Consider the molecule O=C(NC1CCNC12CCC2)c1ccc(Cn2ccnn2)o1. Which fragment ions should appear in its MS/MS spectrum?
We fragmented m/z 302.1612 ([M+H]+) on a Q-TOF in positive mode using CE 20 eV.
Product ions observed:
107.0500 5
108.0819 53
110.0976 5
111.0930 4
188.1080 8
190.1229 3
205.1005 5
205.1353 10
215.1187 9
216.1027 4
233.1290 100
302.1618 98
CCS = 174.9
